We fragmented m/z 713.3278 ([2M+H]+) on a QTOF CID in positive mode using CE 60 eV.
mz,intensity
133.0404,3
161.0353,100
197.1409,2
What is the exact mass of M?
356.1597
Molecular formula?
C17H20N6O3
Which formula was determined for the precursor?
C34H41N12O6+
Known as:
5-{4-[3-(dimethylamino)-1,2,4-oxadiazol-5-yl]piperidine-1-carbonyl}-2,3-dihydro-1H-1,3-benzodiazol-2-one
Structure, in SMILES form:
CN(C)c1noc(C2CCN(C(=O)c3ccc4[nH]c(=O)[nH]c4c3)CC2)n1
